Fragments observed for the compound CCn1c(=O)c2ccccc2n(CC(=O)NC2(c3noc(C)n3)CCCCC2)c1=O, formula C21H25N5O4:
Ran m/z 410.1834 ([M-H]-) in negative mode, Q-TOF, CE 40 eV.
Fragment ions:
# s [over 30%]
83.0257, 189.0672
# m [5 to 30%]
162.1036
# w [up to 5%]
106.0665, 134.0718, 161.0363, 164.0822, 174.0562, 229.0623
